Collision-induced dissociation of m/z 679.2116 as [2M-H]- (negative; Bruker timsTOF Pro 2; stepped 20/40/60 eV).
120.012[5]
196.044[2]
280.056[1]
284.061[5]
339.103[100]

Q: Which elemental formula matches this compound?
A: C15H20N2O5S
Q: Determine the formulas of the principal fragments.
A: 284.061 C12H14NO5S-; 120.012 C3H6NO2S-
Q: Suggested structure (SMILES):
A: C=CCNS(=O)(=O)c1cccc(C(=O)NCC2OCCCO2)c1
